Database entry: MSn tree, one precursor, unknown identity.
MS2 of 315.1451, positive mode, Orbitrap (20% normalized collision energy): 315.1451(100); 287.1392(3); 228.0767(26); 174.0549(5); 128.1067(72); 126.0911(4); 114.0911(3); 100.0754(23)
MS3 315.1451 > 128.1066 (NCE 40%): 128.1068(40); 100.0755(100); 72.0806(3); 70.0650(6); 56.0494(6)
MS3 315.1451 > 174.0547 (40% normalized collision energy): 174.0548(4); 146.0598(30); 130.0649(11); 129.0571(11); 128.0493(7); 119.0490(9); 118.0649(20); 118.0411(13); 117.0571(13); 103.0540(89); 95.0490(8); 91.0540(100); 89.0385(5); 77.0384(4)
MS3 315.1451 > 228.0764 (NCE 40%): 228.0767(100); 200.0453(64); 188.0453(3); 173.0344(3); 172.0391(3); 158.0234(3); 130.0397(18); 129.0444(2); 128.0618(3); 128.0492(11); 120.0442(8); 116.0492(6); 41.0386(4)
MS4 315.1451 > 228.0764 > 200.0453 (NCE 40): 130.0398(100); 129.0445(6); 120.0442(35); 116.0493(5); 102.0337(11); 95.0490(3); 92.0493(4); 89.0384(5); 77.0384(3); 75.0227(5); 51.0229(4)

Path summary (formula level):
C16H19N4O3+ -(C9H5N3O2)-> C7H14NO+
C16H19N4O3+ -(C4H9NO)-> C12H10N3O2+ -(C2H4)-> C10H6N3O2+
{"adduct": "[M+H]+", "formula": "C16H18N4O3", "class": "Phenylpropanoids and polyketides / Coumarins and derivatives", "smiles": "C1CN(CCCn2nnc3c(=O)oc4ccccc4c32)CCO1"}
